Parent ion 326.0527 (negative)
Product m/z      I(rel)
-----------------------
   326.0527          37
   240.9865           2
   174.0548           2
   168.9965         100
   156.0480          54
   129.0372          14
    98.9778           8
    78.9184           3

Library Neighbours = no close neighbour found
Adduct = [M-H]-
Formula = C14H15ClFN3OS
Rdbe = 8
Smiles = CC(C)(C)C(=O)c1sc(Nc2ccc(F)c(Cl)c2)nc1N
Instrument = Orbitrap ID-X
Collision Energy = NCE 45%
